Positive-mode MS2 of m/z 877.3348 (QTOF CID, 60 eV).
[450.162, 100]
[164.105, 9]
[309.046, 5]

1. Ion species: [2M+Na]+
2. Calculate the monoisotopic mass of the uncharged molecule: 427.1719
3. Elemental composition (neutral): C20H24F3N3O4
4. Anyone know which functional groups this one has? lactam, urea, benzene ring, pyrrolidine, trifluoromethyl
5. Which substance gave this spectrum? N-{2-oxo-1-[3-(trifluoromethoxy)phenyl]pyrrolidin-3-yl}-2-(oxolan-2-yl)pyrrolidine-1-carboxamide
6. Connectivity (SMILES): O=C1C(NC(=O)N2CCCC2C2CCCO2)CCN1c1cccc(OC(F)(F)F)c1
